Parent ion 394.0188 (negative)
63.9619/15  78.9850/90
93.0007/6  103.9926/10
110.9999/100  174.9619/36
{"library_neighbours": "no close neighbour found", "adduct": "[M-H]-", "neutral_mass": "395.0264", "candidate_formulas": "C14H18ClNO6S2 (-0.8 ppm), C17H12Cl2F5N (-1.6 ppm), C12H15ClFN5O3S2 (-7.1 ppm), C12H6F5N5O5 (-7.2 ppm), C10H9ClF3N9OS (-7.8 ppm); 201 CHNOPSFCl formulas within 10 ppm", "formula": "C14H18ClNO6S2", "precursor_ion": "C14H17ClNO6S2-", "name": "3-chloro-4-{[4-(methanesulfonylmethyl)piperidin-1-yl]sulfonyl}benzoic acid", "smiles": "O=S(C)(=O)CC1CCN(S(=O)(=O)c2ccc(C(=O)O)cc2Cl)CC1", "instrument": "Bruker timsTOF Pro 2", "collision_energy": "60 eV", "ccs": "198.8"}
